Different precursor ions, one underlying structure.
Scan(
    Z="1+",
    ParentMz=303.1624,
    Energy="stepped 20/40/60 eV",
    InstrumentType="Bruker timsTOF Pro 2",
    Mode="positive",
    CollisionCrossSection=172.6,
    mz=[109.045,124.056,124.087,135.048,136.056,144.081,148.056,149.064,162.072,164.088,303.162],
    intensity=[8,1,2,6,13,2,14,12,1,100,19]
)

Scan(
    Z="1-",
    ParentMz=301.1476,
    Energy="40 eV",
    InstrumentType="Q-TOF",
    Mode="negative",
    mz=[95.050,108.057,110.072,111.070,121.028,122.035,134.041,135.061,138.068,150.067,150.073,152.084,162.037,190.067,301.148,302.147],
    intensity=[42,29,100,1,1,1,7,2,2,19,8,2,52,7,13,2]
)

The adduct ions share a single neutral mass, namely 302.1551 from 303.1624 as [M+H]+; 302.1549 from 301.1476 as [M-H]-.
1. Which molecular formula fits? C16H19FN4O
2. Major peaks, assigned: from the [M+H]+ precursor, 164.088 C10H11FN+; 149.064 C9H8FN+; 148.056 C9H7FN+; 136.056 C8H7FN+; 109.045 C7H6F+
3. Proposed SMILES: Cc1cc(NC(=O)CN2CCCc3cc(F)ccc32)n(C)n1
